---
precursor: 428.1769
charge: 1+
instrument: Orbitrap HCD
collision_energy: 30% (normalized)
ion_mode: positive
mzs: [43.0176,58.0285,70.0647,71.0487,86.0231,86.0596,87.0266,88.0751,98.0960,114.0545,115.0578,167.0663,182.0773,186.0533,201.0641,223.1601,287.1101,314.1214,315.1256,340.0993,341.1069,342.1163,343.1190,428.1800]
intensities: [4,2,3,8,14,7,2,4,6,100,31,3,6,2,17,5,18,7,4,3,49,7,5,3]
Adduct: [M]+
Neutral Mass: 428.1772
Formula: C21H22F2N6O2
Diagnostic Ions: 70.0647 = pyrrolinium (proline/pyrrolidine immonium)
Class: Organoheterocyclic compounds > Pyrrolidines > Phenylpyrrolidines
Smiles: O=C(Nc1cnn2ccc(N3CCCC3c3cc(F)ccc3F)nc12)N1CCC(O)C1
Name: Larotrectinib
